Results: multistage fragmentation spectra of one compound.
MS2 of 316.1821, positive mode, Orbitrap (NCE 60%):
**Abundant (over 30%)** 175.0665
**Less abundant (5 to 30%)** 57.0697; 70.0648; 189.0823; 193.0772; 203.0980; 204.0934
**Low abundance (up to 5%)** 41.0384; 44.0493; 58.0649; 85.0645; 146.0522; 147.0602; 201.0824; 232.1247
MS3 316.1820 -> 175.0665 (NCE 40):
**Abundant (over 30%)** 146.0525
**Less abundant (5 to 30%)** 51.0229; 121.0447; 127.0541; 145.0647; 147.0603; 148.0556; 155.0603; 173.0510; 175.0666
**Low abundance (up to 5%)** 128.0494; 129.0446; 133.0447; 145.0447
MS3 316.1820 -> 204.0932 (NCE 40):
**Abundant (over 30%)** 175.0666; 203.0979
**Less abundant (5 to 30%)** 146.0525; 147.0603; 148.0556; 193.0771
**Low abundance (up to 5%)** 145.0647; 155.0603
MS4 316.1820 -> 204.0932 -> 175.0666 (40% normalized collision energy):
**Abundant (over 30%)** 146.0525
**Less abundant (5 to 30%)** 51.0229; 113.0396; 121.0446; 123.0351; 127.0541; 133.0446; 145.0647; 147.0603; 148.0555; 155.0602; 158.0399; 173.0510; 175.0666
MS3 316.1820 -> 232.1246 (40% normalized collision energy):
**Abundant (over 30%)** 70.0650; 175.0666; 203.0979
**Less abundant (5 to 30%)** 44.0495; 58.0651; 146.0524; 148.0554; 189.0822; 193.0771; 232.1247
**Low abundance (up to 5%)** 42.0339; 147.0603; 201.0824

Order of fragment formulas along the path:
C18H23FN3O+ -(C8H15NO)-> C10H8FN2+
C18H23FN3O+ -(C7H12O)-> C11H11FN3+ -(CH3N)-> C10H8FN2+
C18H23FN3O+ -(C5H8O)-> C13H15FN3+
1. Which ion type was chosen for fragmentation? [M+H]+
2. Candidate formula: C18H22FN3O
3. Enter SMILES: CCCCC(=O)N1CCCn2nc(-c3ccc(F)cc3)cc2C1
4. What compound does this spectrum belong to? 1-[2-(4-FLUOROPHENYL)-4H,5H,6H,7H,8H-PYRAZOLO[1,5-A][1,4]DIAZEPIN-5-YL]PENTAN-1-ONE
